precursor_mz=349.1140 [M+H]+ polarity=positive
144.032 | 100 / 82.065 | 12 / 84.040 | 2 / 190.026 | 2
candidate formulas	C15H16N4O6 (-0.7 ppm), C8H19ClF2N8OS (+2.3 ppm), C13H21ClF4N2S (+4.9 ppm); 97 CHNOPSFCl formulas within 10 ppm
formula	C15H16N4O6
fragments	144.032 C8H4N2O+; 82.065 C5H8N+
smiles	c1([N+](=O)[O-])ccc2[nH]nc(C(=O)N3CCC(COC)(C(=O)O)C3)c2c1
instrument	Bruker timsTOF Pro 2
collision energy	60 eV
ccs	178.9
